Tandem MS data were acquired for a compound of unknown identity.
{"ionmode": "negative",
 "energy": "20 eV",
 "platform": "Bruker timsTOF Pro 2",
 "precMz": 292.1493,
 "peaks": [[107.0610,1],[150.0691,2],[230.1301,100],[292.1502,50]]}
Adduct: [M-H]-
Fragments: 230.1301 C13H16N3O-
Formula: C15H23N3OS
Name: 1-(5-cyclopropyl-1H-pyrazole-3-carbonyl)-3-(ethylsulfanyl)azepane
Smiles: CCSC1CCCCN(C(=O)c2cc(C3CC3)[nH]n2)C1
